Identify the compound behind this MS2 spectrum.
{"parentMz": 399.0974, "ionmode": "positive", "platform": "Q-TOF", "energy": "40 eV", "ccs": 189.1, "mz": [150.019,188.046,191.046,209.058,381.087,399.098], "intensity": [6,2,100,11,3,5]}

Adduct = [M+H]+
Formula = C18H15ClN6O3
Groups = amide; benzene ring; furan; pyrimidine; aryl chloride
Smiles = Cc1oc2ncn(C)c(=O)c2c1C(=O)Nc1nc(-c2ccccc2Cl)nn1C
